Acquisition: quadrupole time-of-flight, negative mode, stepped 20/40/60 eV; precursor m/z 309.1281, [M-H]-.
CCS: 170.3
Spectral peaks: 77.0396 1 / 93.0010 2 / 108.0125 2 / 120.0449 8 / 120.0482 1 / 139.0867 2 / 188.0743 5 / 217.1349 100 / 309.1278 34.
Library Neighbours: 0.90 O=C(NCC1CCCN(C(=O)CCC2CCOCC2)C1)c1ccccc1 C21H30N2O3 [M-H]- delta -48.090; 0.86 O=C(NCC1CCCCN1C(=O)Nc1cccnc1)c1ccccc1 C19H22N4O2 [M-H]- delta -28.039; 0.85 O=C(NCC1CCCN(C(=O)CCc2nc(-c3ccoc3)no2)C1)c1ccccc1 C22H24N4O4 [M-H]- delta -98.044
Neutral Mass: 310.1351
Formula: C15H22N2O3S
Fragments: 217.1349 C13H17N2O-, 188.0743 C8H14NO2S-, 120.0449 C7H6NO-
Smiles: CCS(=O)(=O)N1CCCCC1CNC(=O)c1ccccc1
